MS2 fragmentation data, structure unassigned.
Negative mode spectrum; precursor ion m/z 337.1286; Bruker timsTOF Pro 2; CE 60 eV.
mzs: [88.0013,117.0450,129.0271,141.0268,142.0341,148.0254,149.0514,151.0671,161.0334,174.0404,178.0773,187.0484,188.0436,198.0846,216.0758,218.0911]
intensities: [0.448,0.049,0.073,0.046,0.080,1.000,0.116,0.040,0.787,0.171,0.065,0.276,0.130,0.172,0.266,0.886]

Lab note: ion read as [M-H]-, so M = 337.1286 + 1.0073 = 338.1359 Da.
Formula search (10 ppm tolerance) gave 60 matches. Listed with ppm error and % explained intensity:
C16H17F3N4O +1.3 ppm, 100%
C13H18F4N4O2 -2.1 ppm, 100%
C14H22F3N2O2P -3.6 ppm, 100%
C12H24FN4O2PS +5.1 ppm, 100%
C11H20F2N6O2S +6.6 ppm, 100%
Spectrum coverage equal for C16H17F3N4O and C13H18F4N4O2. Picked C16H17F3N4O, +1.3 ppm, RDBE 9.
Going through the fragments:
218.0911 C9H11F3N3-, loss of C7H5NO
216.0758 C9H9F3N3-, loss of C7H7NO
198.0846 C9H10F2N3-, loss of C7H6FNO
187.0484 C8H6F3N2-, loss of C8H10N2O
174.0404 C7H5F3N2-, loss of C9H11N2O
161.0334 C6H4F3N2-, loss of C10H12N2O
148.0254 C5H3F3N2-, loss of C11H13N2O
Substructure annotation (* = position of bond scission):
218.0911 *N1CCCC(c2ncc(C(F)(F)F)[nH]2)C1
216.0758 *N1CCCC(c2ncc(C(F)(F)F)[nH]2)C1
148.0254 *C(*)c1ncc(C(F)(F)F)[nH]1
Everything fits Cc1cccnc1C(=O)N1CCCC(c2ncc(C(F)(F)F)[nH]2)C1, a C16H17F3N4O molecule.
